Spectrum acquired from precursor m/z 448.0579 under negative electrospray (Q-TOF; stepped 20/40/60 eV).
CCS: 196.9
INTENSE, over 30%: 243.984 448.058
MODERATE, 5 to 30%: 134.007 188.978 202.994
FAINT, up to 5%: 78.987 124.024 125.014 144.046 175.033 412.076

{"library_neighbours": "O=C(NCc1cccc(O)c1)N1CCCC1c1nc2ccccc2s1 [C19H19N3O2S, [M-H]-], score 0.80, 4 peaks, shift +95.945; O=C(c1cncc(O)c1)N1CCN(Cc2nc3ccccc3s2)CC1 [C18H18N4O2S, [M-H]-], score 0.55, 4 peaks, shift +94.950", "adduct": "[M-H]-", "formula": "C20H20ClN3O3S2", "smiles": "S(C)(=O)(=O)c1ccc(CNC(=O)N2CCCC2c2nc3ccccc3s2)cc1Cl"}
